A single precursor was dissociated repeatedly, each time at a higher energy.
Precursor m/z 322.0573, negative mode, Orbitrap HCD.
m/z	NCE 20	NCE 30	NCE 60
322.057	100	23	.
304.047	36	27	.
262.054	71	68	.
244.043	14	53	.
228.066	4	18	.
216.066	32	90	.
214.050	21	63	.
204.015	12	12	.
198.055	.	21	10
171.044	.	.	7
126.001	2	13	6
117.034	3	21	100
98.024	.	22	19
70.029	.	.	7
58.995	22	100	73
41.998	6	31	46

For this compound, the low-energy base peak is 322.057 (C15H16NO3S2-) and the high-energy base peak is 117.034 (C8H5O-).
{"adduct": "[M-H]-", "fragments": "304.047 C15H14NO2S2-; 262.054 C13H12NO3S-; 244.043 C13H10NO2S-; 228.066 C13H10NO3-; 216.066 C12H10NO3-; 214.050 C12H8NO3-; 204.015 C7H10NO2S2-; 198.055 C12H8NO2-", "formula": "C15H17NO3S2", "name": "N-[(6-Hydroxy-1,4-dithiepan-6-yl)methyl]-1-benzofuran-2-carboxamide", "smiles": "O=C(NCC1(O)CSCCSC1)c1cc2ccccc2o1"}
